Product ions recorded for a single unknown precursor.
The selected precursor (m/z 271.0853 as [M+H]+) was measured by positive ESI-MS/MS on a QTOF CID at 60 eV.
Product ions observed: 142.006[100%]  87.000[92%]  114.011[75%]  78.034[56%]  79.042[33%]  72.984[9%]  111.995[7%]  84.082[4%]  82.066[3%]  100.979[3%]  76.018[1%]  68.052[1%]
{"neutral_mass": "270.0771", "precursor_ion": "C12H16ClN2O3+", "fragments": "142.006 C6H5ClNO+; 114.011 C5H5ClN+; 111.995 C5H3ClN+; 84.082 C5H10N+; 79.042 C5H5N+; 78.034 C5H4N+", "formula": "C12H15ClN2O3", "rdbe": "6", "smiles": "Cn1cc(Cl)cc1C(=O)N1CCC(C)(C(=O)O)C1"}
